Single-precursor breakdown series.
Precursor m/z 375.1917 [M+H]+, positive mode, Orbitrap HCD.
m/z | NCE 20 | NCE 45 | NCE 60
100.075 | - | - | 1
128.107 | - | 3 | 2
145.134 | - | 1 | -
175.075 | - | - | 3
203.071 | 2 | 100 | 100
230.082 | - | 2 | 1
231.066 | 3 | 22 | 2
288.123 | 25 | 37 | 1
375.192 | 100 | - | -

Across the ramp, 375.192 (C20H27N2O5+) is the base peak at the low end and 203.071 (C12H11O3+) at the high end.
Exercise: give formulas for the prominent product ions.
288.123 C16H18NO4+, 231.066 C13H11O4+, 203.071 C12H11O3+
Which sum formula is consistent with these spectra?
C20H26N2O5
Best-matching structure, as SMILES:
Cc1c(CC(=O)NCCCN2CCOCC2)c(=O)oc2c(C)c(O)ccc12
Common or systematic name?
2-(7-hydroxy-4,8-dimethyl-2-oxo-2H-chromen-3-yl)-N-[3-(4-morpholinyl)propyl]acetamide
